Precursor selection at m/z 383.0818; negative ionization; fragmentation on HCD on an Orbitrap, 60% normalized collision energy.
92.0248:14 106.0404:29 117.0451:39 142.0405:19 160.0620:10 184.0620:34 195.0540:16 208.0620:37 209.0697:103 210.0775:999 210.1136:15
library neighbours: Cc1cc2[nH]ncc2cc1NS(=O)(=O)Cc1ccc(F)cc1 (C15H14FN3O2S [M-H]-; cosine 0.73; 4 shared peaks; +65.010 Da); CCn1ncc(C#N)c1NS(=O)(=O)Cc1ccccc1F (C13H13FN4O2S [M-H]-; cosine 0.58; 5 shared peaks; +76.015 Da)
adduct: [M+Cl]-
neutral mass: 348.1135
candidate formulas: C8H19F3N8S2 (-0.6 ppm), C18H13FN6O (-3.1 ppm), C18H18F2N2OS (+4.6 ppm); 46 CHNOPSFCl formulas within 5 ppm
formula: C18H13FN6O
fragments: 210.0775 C11H8N5-; 209.0697 C11H7N5-; 208.0620 C11H6N5-
smiles: c1(C(=O)Nc2ccc(F)cc2)cnc2nc(-c3cccnc3)nn2c1C
